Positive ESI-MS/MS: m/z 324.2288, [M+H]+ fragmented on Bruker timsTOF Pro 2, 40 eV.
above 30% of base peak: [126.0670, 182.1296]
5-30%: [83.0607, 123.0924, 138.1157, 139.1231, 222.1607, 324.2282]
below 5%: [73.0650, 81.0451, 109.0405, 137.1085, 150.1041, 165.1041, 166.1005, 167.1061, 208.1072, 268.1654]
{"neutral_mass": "323.2209", "fragments": "222.1607 C12H20N3O+, 182.1296 C9H16N3O+, 138.1157 C8H14N2+, 126.0670 C5H8N3O+, 83.0607 C4H7N2+", "formula": "C17H29N3O3", "groups": "ester; amide; methoxy; pyrazole", "smiles": "n1c(C(C)(C)C)cc(C(=O)NC(C)(C)C(C)(C)C(=O)OC)n1C", "name": "methyl 3-[(3-tert-butyl-1-methyl-1H-pyrazol-5-yl)formamido]-2,2,3-trimethylbutanoate"}
